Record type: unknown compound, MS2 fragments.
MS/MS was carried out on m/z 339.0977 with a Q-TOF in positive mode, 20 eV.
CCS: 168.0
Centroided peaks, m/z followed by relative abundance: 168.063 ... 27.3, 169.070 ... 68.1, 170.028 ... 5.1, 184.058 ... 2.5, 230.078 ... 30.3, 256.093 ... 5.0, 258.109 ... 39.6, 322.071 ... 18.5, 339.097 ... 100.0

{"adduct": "[M+H]+", "neutral_mass": "338.0901", "neutral_losses": "H3N (ammonia) to 322.071", "formula": "C16H16F2N2O2S", "smiles": "NS(=O)(=O)c1ccccc1CN1CCCc2cc(F)c(F)cc21"}
